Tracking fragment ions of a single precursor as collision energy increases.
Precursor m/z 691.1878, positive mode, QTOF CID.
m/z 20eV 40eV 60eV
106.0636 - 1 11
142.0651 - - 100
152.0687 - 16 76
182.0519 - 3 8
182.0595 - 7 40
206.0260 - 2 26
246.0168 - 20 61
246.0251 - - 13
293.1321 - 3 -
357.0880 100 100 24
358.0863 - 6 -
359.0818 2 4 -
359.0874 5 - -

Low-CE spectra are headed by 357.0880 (C16H18N2NaO4S+); high-CE spectra are headed by 142.0651 (C10H8N+).
adduct: [2M+Na]+
fragments: 357.0880 C16H18N2NaO4S+, 152.0687 C6H11NNaO2+, 142.0651 C10H8N+, 106.0636 C5H9NNa+
formula: C16H18N2O4S
smiles: O=C(O)C1CCCCN1S(=O)(=O)Cc1cccc2cccnc12
